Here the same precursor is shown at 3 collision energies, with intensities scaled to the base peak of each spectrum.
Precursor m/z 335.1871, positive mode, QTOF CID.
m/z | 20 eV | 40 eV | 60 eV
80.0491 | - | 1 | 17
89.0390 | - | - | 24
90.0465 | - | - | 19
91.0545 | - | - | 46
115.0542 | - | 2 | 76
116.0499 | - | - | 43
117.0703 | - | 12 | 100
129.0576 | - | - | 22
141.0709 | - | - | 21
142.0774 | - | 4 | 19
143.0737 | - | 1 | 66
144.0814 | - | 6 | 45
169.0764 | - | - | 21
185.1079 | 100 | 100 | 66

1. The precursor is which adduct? [M+H]+
2. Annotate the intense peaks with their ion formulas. 185.1079 C12H13N2+, 169.0764 C11H9N2+, 116.0499 C8H6N+, 91.0545 C7H7+, 90.0465 C7H6+, 89.0390 C7H5+, 80.0491 C5H6N+
3. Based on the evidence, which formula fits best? C20H22N4O
4. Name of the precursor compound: 2-({[4-(3,5-dimethyl-1H-pyrazol-1-yl)phenyl]methyl}amino)-N-methylbenzamide
5. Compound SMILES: CNC(=O)c1ccccc1NCc1ccc(-n2nc(C)cc2C)cc1
